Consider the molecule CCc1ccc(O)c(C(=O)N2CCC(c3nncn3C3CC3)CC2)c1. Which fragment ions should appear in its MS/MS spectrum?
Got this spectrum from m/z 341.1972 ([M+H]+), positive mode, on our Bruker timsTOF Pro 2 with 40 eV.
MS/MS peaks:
82.0658 ... 38 (C5H8N+); 110.0721 ... 31 (C5H8N3+); 149.0607 ... 317 (C9H9O2+); 151.0989 ... 55 (C7H11N4+); 176.1190 ... 43 (C10H14N3+); 191.1302 ... 81 (C10H15N4+); 193.1456 ... 999 (C10H17N4+)
CCS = 183.4
